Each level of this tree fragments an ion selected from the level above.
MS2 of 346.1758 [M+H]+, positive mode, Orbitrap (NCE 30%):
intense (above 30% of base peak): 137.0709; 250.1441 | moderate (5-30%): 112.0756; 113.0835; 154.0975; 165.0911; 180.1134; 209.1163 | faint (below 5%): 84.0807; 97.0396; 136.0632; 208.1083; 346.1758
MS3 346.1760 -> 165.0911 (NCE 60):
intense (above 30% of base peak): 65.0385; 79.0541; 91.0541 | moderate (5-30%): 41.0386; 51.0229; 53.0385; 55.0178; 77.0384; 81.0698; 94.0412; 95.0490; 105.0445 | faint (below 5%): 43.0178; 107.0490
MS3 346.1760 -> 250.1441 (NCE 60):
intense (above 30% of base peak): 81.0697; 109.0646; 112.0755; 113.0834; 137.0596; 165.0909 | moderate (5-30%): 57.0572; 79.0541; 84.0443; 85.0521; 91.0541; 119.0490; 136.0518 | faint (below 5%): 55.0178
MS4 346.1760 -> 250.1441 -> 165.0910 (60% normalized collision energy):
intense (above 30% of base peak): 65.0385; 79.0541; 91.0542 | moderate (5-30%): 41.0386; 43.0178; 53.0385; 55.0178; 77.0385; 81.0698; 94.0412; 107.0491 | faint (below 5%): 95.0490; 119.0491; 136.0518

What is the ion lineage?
C18H24N3O4+ -(C8H11N3O2)-> C10H13O2+
C18H24N3O4+ -(C4H4N2O)-> C14H20NO3+ -(C4H7NO)-> C10H13O2+
{"formula": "C18H23N3O4", "smiles": "C(C)(Oc1ccc(OCC)cc1)C(=O)NCCCn1ncccc1=O"}
